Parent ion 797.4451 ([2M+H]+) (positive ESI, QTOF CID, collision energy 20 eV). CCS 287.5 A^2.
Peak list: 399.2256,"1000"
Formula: C21H29F3N2O2
Fragments: 399.2256 C21H30F3N2O2+
